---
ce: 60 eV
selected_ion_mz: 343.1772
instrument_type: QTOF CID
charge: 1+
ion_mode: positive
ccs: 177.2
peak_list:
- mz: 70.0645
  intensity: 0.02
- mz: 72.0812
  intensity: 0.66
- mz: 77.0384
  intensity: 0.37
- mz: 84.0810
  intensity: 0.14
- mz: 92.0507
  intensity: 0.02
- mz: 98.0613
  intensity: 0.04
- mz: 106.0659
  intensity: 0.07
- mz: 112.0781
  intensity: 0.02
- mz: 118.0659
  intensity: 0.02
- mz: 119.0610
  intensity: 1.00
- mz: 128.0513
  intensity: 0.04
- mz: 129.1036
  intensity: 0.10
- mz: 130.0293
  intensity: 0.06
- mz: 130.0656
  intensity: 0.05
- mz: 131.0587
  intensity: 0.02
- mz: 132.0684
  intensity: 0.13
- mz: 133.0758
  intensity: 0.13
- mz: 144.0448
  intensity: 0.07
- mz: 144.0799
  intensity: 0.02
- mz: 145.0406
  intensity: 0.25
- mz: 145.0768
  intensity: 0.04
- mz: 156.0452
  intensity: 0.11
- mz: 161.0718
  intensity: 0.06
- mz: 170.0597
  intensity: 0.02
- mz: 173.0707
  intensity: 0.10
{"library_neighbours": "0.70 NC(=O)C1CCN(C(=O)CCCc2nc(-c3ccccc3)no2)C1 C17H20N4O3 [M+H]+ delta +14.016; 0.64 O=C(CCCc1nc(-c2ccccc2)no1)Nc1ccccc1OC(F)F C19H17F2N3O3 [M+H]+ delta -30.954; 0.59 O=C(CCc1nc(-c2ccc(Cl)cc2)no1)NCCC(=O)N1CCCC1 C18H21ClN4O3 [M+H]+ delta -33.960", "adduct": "[M+H]+", "formula": "C18H22N4O3", "fragments": "119.0610 C7H7N2+, 77.0384 C6H5+, 72.0812 C4H10N+", "smiles": "C1CCN(C(=O)CNC(=O)CCCc2nc(-c3ccccc3)no2)C1"}
